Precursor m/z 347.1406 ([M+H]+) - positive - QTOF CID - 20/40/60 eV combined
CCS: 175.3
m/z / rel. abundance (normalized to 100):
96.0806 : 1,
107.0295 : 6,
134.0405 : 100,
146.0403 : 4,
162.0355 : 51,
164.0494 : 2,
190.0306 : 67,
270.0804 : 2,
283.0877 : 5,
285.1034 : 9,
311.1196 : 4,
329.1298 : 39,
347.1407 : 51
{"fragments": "329.1298 C18H18FN2O3+; 311.1196 C18H16FN2O2+; 285.1034 C16H14FN2O2+; 283.0877 C16H12FN2O2+; 190.0306 C10H5FNO2+; 162.0355 C9H5FNO+; 146.0403 C9H5FN+; 134.0405 C8H5FN+", "neutral_losses": "H2O (water) to 329.1298; H4O2 (two waters) to 311.1196", "formula": "C18H19FN2O4", "rdbe": "10", "smiles": "O=C(O)CCC1CCCN(C(=O)c2cc(=O)[nH]c3cc(F)ccc23)C1"}
